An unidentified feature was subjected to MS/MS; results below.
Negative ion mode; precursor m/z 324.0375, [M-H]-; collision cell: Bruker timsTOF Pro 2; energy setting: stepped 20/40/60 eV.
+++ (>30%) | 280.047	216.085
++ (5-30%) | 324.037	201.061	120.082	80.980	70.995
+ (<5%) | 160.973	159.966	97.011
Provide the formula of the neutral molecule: C14H15NO4S2. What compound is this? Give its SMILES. CCc1ccccc1NS(=O)(=O)c1cc(C)c(C(=O)O)s1.
